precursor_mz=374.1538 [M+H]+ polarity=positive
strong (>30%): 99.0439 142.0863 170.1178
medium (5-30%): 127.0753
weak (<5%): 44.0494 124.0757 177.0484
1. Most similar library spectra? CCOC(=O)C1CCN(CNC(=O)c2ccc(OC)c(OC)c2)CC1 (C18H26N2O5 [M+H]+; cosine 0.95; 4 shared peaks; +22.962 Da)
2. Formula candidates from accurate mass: C19H23N3O3S (+1.4 ppm), C11H27N5O5S2 (+3.1 ppm), C15H22F2N5O2P (-3.7 ppm); 44 CHNOPSFCl formulas within 5 ppm
3. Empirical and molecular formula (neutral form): C19H23N3O3S
4. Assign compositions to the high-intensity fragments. 177.0484 C9H9N2S+; 170.1178 C9H16NO2+; 142.0863 C7H12NO2+; 127.0753 C7H11O2+; 99.0439 C5H7O2+
5. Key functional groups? ester; amide; tertiary amine; benzene ring; piperidine; thiazole
6. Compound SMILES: CCOC(=O)C1CCCN(CC(=O)Nc2nc(-c3ccccc3)cs2)C1
7. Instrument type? Orbitrap ID-X
8. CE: NCE 60%
